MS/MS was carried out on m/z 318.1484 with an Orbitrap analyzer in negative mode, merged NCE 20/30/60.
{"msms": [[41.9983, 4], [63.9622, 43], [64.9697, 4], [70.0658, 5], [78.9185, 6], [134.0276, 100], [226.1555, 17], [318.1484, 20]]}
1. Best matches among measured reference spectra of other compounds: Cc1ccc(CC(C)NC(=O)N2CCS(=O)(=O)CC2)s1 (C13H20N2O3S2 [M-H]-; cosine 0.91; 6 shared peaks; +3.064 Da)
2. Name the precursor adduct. [M-H]-
3. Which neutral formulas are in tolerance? C16H22ClN5 (-2.2 ppm), C13H25N3O4S (-2.8 ppm), C17H17N7 (+3.5 ppm), C11H19F2N7O2 (-3.6 ppm), C11H24F3N3O2S (+4.8 ppm); 16 CHNOPSFCl formulas within 5 ppm
4. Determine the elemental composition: C13H25N3O4S
5. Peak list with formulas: 226.1555 C11H20N3O2-; 134.0276 C4H8NO2S-; 70.0658 C4H8N-; 64.9697 HO2S-; 63.9622 O2S-
6. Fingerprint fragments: 41.9983 = cyanate
7. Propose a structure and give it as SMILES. CC1(C)COCCN1CCNC(=O)N1CCS(=O)(=O)CC1
